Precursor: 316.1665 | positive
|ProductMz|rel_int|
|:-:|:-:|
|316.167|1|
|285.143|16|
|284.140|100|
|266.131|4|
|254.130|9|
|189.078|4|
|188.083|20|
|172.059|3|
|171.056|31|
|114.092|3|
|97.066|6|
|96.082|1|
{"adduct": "[M+H]+", "formula": "C17H21N3O3", "fragments": "284.140 C16H18N3O2+; 254.130 C15H16N3O+; 188.083 C10H10N3O+; 171.056 C10H7N2O+; 97.066 C6H9O+", "neutral_losses": "CH4O (methanol) to 284.140", "smiles": "COC1(CNC(=O)c2c[nH]c(-c3ccccc3)n2)CCOCC1", "name": "N-[(4-methoxyoxan-4-yl)methyl]-2-phenyl-1H-imidazole-4-carboxamide", "instrument": "Bruker timsTOF Pro 2", "collision_energy": "20 eV", "ccs": "181.1"}
